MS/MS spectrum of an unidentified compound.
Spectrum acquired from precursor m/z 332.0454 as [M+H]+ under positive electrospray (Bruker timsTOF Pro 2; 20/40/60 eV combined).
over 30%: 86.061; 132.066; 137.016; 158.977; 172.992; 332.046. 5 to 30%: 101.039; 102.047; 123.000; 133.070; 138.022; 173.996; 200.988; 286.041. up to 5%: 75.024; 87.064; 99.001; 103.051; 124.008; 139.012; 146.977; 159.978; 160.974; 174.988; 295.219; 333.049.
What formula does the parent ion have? C14H16Cl2NO4+. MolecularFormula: C14H15Cl2NO4. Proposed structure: c1cc(Cl)cc(Cl)c1CCC(=O)N1CCOC(C(=O)O)C1.
